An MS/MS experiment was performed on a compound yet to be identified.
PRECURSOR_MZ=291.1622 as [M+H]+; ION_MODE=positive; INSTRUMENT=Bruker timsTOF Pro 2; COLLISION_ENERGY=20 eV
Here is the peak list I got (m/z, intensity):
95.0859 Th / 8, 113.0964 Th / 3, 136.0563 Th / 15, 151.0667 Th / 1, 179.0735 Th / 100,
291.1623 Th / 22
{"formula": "C15H19FN4O", "smiles": "Cc1cc(-c2nnn(CC3(O)CCCCC3)n2)ccc1F"}
